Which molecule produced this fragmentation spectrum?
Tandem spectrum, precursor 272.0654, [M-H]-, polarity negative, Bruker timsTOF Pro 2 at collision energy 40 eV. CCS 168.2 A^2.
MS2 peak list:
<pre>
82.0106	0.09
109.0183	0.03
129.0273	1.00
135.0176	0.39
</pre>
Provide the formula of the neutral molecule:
C11H10F3N3O2
Compound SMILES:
O=C(Cn1ccc(C(F)(F)F)n1)NCc1ccco1
